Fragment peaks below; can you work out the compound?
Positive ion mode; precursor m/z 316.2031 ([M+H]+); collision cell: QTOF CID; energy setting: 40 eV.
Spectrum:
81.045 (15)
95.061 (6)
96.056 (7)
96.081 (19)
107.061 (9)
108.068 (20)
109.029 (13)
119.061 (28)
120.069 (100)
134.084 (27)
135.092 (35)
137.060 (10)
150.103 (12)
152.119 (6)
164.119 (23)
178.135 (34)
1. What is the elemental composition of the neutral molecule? C18H25N3O2
2. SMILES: CCOc1ccc(OCCN2CCCC(c3ccn[nH]3)C2)cc1
3. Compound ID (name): 1-[2-(4-ethoxyphenoxy)ethyl]-3-(1H-pyrazol-5-yl)piperidine
